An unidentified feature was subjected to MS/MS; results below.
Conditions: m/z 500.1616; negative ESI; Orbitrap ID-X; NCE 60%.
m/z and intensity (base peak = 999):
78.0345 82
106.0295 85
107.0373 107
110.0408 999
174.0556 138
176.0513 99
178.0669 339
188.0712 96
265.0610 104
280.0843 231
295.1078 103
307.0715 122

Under [M-H]-, neutral M equals 500.1616 + 1.0073 = 501.1689 Da.
The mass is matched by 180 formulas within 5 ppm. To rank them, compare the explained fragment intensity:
C22H25FN7O4P -0.2 ppm, 100%
C21H21F2N9O4 +0.8 ppm, 100%
C28H24FN3O5 -2.2 ppm, 100%
Candidates C28H24FN3O5 and C21H21F2N9O4 explain the spectrum equally; C28H24FN3O5 is correct (-2.2 ppm, RDBE 18).
Key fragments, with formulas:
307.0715 C17H11N2O4-, loss of C11H12FNO
280.0843 C16H12N2O3-, loss of C12H11FNO2
265.0610 C15H9N2O3-, loss of C13H14FNO2
178.0669 C10H9FNO-, loss of C18H14N2O4
174.0556 C10H8NO2-, loss of C18H15FN2O3
110.0408 C6H5FN-, loss of C22H18N2O5
107.0373 C6H5NO-, loss of C22H18FN2O4
Confirmed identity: Cabozantinib, C28H24FN3O5, c12cc(OC)c(OC)cc1nccc2Oc1ccc(NC(=O)C2(C(=O)Nc3ccc(F)cc3)CC2)cc1
Which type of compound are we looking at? Organooxygen compounds / Ethers
